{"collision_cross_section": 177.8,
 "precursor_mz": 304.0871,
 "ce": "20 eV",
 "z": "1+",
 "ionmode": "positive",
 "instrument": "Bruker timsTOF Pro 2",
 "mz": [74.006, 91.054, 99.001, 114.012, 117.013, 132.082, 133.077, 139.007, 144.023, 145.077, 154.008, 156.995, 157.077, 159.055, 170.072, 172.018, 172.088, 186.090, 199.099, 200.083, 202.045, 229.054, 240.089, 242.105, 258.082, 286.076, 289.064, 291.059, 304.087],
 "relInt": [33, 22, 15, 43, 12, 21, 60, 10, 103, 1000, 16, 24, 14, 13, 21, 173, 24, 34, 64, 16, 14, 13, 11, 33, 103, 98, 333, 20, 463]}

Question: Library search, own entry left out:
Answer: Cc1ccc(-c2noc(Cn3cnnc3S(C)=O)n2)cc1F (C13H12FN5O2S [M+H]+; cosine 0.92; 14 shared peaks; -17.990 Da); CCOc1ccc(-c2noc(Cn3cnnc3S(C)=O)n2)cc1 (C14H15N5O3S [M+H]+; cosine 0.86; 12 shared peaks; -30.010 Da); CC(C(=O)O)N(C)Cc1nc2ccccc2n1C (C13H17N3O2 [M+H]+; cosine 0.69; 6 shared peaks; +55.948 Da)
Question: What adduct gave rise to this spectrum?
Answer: [M+H]+
Question: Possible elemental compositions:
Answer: C13H13N5O2S (+2.7 ppm), C8H11F2N9S (-9.2 ppm), C12H18Cl2F3N (+9.8 ppm); 50 CHNOPSFCl formulas within 10 ppm
Question: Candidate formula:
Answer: C13H13N5O2S
Question: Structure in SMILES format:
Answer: c1cc(C)cc(-c2noc(Cn3cnnc3S(C)=O)n2)c1
